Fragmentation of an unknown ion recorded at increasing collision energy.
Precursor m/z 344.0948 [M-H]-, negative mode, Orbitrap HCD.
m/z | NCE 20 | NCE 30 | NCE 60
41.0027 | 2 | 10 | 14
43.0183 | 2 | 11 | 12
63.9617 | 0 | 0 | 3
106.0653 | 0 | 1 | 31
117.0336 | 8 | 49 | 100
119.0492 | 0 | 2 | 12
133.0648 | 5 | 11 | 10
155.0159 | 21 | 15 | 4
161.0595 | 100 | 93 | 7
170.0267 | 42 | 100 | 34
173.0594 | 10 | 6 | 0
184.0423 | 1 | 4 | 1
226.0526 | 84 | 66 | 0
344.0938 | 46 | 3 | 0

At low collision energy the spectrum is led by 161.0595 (C10H9O2-); at high energy, 117.0336 (C8H5O-) takes over.
What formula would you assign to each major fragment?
173.0594 C11H9O2-, 170.0267 C7H8NO2S-, 161.0595 C10H9O2-, 155.0159 C7H7O2S-, 133.0648 C9H9O-, 119.0492 C8H7O-, 117.0336 C8H5O-, 43.0183 C2H3O-
Neutral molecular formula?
C18H19NO4S
Predicted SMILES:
Cc1cccc(S(=O)(=O)NCCC(O)c2cc3ccccc3o2)c1
